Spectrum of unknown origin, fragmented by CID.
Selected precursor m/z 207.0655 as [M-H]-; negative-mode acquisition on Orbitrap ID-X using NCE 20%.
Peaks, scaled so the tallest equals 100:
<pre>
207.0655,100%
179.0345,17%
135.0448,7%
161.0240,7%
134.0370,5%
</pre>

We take [M-H]-, so the intact neutral weighs 207.0655 + 1.0073 = 208.0728 Da.
Mass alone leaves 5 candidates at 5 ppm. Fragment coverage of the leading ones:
C5H13N4O3P +1.2 ppm, 52%
C9H14F2OS -2.7 ppm, 67%
C12H13FS +2.8 ppm, 0%
C11H12O4 -3.8 ppm, 100%
Evidence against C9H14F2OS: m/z 135.0448 is matched only by C8H7O2- from C11H12O4.
We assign C11H12O4, which fits the MS/MS peaks best (-3.8 ppm; RDBE = 6).
Interpreting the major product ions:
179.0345 C9H7O4-, loss of ethylene (C2H4); caffeate
161.0240 C9H5O3-, loss of ethanol (C2H6O)
135.0448 C8H7O2-, loss of C3H4O2
134.0370 C8H6O2-, loss of C3H5O2
Structural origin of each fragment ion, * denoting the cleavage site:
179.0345 *OC(=O)C=Cc1ccc(O)c(O)c1
161.0240 *C(=O)C=Cc1ccc(O)c(O)c1
135.0448 *C=Cc1ccc(O)c(O)c1
134.0370 *C=Cc1ccc(O)c(O)c1
NP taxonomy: Shikimates and Phenylpropanoids / Phenylpropanoids (C6-C3)
The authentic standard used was Ethyl caffeate, C11H12O4, SMILES CCOC(=O)C=Cc1ccc(O)c(O)c1.
